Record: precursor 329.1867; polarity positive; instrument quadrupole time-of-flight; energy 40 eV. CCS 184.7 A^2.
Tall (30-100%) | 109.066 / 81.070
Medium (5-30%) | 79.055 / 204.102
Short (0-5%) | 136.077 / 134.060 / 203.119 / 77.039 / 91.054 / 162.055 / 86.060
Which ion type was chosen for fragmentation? [M+H]+
Which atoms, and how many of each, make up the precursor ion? C19H25N2O3+
Label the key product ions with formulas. 204.102 C12H14NO2+; 136.077 C8H10NO+; 109.066 C7H9O+; 81.070 C6H9+; 79.055 C6H7+
Neutral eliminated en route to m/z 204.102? C7H11NO
Which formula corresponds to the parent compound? C19H24N2O3
Anyone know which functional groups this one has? amide; benzene ring
Output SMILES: O=C(NCCCC(=O)N1CCOc2ccccc21)C1C2CCCC21
